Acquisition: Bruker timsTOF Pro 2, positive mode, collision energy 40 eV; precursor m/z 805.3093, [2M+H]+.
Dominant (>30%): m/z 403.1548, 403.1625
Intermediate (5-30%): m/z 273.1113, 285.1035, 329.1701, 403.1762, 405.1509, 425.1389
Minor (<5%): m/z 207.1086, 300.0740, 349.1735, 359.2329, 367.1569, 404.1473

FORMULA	C18H17F3N8
PRECURSOR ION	C36H35F6N16+
SMILES	FC(F)(F)c1cc(N2CCN(Cc3nc4ccccc4[nH]3)CC2)n2ncnc2n1
